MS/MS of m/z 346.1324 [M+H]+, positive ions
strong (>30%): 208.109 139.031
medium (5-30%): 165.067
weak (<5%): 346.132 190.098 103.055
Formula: C18H20ClN3O2
Precursor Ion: C18H21ClN3O2+
Fragments: 208.109 C10H14N3O2+; 165.067 C8H9N2O2+; 139.031 C8H8Cl+
Name: 6-{4-[1-(4-chlorophenyl)ethyl]piperazine-1-carbonyl}-1,2-dihydropyridin-2-one
Smiles: CC(c1ccc(Cl)cc1)N1CCN(C(=O)c2cccc(=O)[nH]2)CC1
Instrument: Bruker timsTOF Pro 2
Collision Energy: 20 eV
Ccs: 182.5
